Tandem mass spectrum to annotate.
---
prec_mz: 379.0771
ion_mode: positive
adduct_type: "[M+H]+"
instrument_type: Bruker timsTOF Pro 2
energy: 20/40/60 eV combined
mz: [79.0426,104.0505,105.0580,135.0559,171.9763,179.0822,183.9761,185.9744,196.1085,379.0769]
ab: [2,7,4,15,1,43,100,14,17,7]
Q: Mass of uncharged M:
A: 378.0691
Q: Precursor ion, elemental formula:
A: C16H20BrN4O2+
Q: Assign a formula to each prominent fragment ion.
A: 196.1085 C9H14N3O2+, 183.9761 C7H7BrN+, 179.0822 C9H11N2O2+
Q: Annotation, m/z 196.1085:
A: C9H14N3O2+
Q: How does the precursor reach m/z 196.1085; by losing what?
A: C7H6BrN
Q: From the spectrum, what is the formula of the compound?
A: C16H19BrN4O2
Q: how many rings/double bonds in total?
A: 9
Q: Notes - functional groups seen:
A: amide; pyridine; pyrazole; aryl bromide
Q: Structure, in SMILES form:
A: CC1Cc2c(C(=O)NCCc3ccncc3Br)n[nH]c2C(C)O1
